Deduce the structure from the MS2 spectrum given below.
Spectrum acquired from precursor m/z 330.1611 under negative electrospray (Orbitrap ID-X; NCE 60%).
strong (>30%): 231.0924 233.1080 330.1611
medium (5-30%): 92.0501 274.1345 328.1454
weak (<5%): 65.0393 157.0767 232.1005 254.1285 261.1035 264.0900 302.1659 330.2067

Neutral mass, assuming [M-H]-: 330.1611 + 1.0073 = 331.1684 Da.
18 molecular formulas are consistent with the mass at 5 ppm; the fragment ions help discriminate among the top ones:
C13H22F5N3O +0.2 ppm, 92%
C21H21N3O -0.3 ppm, 97%
C11H19F2N9O +0.9 ppm, 96%
C13H25N5O3S +1.7 ppm, 95%
C14H18FN9 +4.4 ppm, 91%
Fragment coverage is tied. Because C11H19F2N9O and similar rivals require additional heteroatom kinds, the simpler C21H21N3O is chosen (-0.3 ppm; RDBE 13).
Fragments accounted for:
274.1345 C18H16N3-, loss of C3H4O
233.1080 C16H13N2-, loss of C5H7NO
232.1005 C16H12N2-, loss of C5H8NO
231.0924 C16H11N2-, loss of C5H9NO
92.0501 C6H6N-, loss of C15H14N2O
Verdict: Cc1ccc2nc(C(=O)N3CCCC3)cc(Nc3ccccc3)c2c1 (formula C21H21N3O).
